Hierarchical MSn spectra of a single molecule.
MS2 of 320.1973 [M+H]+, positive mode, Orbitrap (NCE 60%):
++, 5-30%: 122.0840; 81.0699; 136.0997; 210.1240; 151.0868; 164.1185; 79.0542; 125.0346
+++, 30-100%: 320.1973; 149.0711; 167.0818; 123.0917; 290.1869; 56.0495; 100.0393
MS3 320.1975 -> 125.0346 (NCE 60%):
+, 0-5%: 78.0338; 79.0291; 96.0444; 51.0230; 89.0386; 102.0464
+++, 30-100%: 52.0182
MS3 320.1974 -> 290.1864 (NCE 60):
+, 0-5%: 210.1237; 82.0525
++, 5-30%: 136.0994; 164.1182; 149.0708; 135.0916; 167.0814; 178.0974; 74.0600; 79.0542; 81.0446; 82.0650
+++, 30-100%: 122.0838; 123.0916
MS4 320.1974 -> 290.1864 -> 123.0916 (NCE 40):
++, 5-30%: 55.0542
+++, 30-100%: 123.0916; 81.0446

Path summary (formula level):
C17H26N3O3+ -(CH2O)-> C16H24N3O2+ -(C9H13NO2)-> C7H11N2+
Which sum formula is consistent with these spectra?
C17H25N3O3
Best-matching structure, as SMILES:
O=C(c1cnc2n1CCCC2)N1CCOC2(CCOCC2)CC1
